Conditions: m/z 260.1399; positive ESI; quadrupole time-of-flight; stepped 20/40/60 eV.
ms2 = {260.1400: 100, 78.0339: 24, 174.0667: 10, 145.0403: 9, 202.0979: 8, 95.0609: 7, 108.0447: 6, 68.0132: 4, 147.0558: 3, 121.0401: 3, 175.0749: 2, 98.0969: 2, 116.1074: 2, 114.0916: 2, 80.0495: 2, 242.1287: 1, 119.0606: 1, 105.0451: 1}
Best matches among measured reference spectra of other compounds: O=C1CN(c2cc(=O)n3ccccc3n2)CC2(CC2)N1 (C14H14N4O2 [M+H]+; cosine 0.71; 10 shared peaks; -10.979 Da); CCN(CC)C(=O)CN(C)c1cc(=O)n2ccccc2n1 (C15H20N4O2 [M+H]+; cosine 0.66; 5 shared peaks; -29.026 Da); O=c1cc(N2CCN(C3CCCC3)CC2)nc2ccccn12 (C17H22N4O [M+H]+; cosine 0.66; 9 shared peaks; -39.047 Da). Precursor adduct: [M+H]+. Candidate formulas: C9H20F3N3S (-1.5 ppm), C14H17N3O2 (+2.1 ppm), C12H22NO3P (-4.3 ppm); 12 CHNOPSFCl formulas within 10 ppm. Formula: C14H17N3O2. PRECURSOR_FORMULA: C14H18N3O2+. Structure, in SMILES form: CC1CN(c2cc(=O)n3ccccc3n2)CC(C)O1.
